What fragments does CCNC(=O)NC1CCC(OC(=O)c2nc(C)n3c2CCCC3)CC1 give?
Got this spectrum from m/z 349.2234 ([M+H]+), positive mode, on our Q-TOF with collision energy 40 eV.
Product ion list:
m/z 79.0545|2(C6H7+) 81.0701|15(C6H9+) 89.0712|12(C3H9N2O+) 98.0967|21(C6H12N+) 163.0870|100(C9H11N2O+) 169.1340|29(C9H17N2O+) 181.0977|7(C9H13N2O2+)
CCS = 185.7
